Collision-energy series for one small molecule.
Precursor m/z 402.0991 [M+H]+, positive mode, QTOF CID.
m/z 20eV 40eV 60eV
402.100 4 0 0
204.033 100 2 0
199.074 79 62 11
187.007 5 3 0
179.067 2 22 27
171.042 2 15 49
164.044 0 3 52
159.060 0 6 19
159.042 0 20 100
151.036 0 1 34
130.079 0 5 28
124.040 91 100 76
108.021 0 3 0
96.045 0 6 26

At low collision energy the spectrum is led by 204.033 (C7H10NO4S+); at high energy, 159.042 (C8H6F3+) takes over.
Question: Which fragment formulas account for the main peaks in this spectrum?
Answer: 204.033 C7H10NO4S+; 199.074 C11H10F3+; 179.067 C11H9F2+; 171.042 C9H6F3+; 164.044 C10H6F2+; 159.060 C11H8F+; 159.042 C8H6F3+; 151.036 C9H5F2+
Question: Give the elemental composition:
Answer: C18H18F3NO4S
Question: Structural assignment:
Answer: CS(=O)(=O)Cc1ccc(C(=O)NC2(c3cccc(C(F)(F)F)c3)CCC2)o1
